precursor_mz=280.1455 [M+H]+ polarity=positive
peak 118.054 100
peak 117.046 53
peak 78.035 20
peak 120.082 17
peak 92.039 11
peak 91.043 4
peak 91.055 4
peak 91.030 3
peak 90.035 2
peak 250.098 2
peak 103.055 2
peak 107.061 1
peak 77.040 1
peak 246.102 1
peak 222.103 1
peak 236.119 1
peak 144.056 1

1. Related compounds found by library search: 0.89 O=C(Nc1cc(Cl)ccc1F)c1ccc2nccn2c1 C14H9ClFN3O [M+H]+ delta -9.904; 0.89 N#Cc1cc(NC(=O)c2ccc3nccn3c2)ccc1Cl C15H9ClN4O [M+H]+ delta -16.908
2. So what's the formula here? C17H17N3O
3. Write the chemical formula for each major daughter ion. 120.082 C8H10N+, 118.054 C7H6N2+, 117.046 C7H5N2+, 91.055 C7H7+
4. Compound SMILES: CCc1ccc(NC(=O)c2ccc3nccn3c2)cc1C
5. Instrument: Bruker timsTOF Pro 2
6. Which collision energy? 60 eV
7. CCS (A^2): 173.8
